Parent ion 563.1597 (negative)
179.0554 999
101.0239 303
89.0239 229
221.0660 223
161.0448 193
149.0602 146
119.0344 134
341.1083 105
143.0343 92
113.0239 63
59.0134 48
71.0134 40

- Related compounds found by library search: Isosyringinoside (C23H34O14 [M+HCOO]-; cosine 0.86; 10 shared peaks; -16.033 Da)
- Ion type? [M+HCOO]-
- Predicted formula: C22H30O14
- Assign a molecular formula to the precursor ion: C23H31O16-
- Can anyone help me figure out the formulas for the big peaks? 341.1083 C12H21O11-, 221.0660 C8H13O7-, 179.0554 C6H11O6-, 161.0448 C6H9O5-, 149.0602 C9H9O2-, 119.0344 C4H7O4-, 101.0239 C4H5O3-, 89.0239 C3H5O3-
- Ring/double-bond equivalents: 8
- What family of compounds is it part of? Organic oxygen compounds > Organooxygen compounds
- Pathway/superclass/class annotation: Terpenoids; Monoterpenoids
- Connectivity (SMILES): C=CC1C2=CCOC(=O)C2=COC1OC1OC(COC2OC(CO)C(O)C(O)C2O)C(O)C(O)C1O
- Title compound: 6'-O-beta-D-Glucosylgentiopicroside
- MS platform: Orbitrap ID-X
- Energy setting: 20% (normalized)
